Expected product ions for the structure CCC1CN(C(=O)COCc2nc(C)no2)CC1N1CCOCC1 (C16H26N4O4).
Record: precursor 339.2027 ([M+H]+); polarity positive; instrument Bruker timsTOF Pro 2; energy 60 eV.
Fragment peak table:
m/e Int. ion
97.040 100 C4H5N2O+
69.046 23 C3H5N2+
98.097 20 C6H12N+
100.076 19 C5H10NO+
110.097 15 C7H12N+
127.050 14 C5H7N2O2+
128.095 10 C6H12N2O+
126.092 10 C7H12NO+
67.042 9 C4H5N+
82.066 8 C5H8N+
88.076 6 C4H10NO+
80.050 6 C5H6N+
Collision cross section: 171.3
